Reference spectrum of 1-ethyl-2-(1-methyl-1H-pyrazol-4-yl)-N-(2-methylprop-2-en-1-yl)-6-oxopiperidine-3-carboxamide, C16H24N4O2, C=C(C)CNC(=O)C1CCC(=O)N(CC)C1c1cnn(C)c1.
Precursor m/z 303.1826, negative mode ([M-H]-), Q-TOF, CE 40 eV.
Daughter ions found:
<peaks>
69.0352,145
81.0453,148
86.0615,434
96.0459,300
97.0667,136
98.0611,269
108.0817,147
112.0757,885
124.0768,1000
135.0928,210
161.0720,261
166.0869,261
</peaks>
